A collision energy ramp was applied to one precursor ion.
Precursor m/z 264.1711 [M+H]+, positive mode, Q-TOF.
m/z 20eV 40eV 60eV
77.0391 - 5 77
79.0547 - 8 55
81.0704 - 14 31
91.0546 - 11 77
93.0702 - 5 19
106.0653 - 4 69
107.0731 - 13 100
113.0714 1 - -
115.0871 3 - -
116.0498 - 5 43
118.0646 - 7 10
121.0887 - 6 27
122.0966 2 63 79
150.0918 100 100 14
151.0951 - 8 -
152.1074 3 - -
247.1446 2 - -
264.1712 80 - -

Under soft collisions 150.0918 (C9H12NO+) leads; under hard collisions 107.0731 (C7H9N+) leads.
- Give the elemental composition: C14H21N3O2
- Please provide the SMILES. n1c(CN2CCC(C(N)=O)C2)c(C)cc(C)c1OC
